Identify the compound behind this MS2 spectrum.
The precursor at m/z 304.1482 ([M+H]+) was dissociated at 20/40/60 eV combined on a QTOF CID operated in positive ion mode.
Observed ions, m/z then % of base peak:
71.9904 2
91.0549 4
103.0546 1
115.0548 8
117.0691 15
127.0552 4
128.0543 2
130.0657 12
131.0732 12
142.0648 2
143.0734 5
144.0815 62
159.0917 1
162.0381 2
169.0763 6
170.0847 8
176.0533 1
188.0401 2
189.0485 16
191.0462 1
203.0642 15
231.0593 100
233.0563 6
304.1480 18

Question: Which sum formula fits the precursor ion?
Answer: C16H22N3OS+
Question: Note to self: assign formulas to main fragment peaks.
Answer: 231.0593 C12H11N2OS+, 203.0642 C11H11N2S+, 189.0485 C10H9N2S+, 91.0549 C7H7+
Question: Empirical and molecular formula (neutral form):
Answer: C16H21N3OS
Question: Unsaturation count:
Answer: 8
Question: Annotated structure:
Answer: CCN(CC)C(=O)CSc1nccn1-c1cccc(C)c1
